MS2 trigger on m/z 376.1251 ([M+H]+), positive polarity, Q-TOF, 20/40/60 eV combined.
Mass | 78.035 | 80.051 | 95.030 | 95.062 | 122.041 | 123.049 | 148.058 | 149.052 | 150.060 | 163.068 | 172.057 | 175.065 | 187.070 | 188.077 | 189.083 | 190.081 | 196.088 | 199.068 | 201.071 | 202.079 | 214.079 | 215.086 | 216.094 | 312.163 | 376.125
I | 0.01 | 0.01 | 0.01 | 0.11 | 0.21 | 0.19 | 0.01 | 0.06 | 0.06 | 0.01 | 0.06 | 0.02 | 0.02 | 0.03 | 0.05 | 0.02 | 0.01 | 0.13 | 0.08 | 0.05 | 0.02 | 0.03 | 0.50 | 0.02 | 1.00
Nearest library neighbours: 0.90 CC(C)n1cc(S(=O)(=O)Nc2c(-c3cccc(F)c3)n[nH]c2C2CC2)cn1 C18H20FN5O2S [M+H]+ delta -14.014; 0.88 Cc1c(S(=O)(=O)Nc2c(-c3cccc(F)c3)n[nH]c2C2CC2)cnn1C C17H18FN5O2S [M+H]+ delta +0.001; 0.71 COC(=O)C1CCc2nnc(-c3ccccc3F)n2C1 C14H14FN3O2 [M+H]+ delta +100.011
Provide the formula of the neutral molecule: C17H18FN5O2S
What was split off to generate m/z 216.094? C5H8N2O2S
Annotated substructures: sulfonamide; benzene ring; pyrazole; aryl fluoride
Write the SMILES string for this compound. c1c(F)cccc1-c1n[nH]c(C2CC2)c1NS(=O)(=O)c1cnn(CC)c1
